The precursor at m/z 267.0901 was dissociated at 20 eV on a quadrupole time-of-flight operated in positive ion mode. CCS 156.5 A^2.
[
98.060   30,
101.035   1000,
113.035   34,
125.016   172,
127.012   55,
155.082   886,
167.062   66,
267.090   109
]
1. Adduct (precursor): [M+H]+
2. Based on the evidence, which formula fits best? C13H15ClN2O2
3. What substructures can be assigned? imide, urea, benzene ring, aryl chloride
4. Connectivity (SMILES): CC(C)(CN1C(=O)CNC1=O)c1cccc(Cl)c1
